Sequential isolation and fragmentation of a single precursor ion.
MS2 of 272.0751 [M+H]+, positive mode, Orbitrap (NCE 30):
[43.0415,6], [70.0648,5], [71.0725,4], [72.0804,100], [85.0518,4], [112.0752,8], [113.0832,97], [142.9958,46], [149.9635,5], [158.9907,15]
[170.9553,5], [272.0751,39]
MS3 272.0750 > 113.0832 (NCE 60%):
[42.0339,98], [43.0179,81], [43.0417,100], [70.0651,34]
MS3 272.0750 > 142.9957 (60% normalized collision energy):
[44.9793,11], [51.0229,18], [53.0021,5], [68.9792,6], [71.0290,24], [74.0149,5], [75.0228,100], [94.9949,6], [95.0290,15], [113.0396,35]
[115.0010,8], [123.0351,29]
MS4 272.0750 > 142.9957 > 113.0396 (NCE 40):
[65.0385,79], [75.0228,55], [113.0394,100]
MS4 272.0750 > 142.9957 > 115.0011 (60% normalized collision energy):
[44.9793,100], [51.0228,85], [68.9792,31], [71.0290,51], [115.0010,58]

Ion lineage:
C12H15FNO3S+ -(C6H4FO2S)-> C6H11NO+
C12H15FNO3S+ -(C6H11NO2)-> C6H4FOS+ -(CO)-> C5H4FS+
FORMULA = C12H14FNO3S
SMILES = C1CCCN1C(=O)CS(=O)(=O)c1ccc(F)cc1
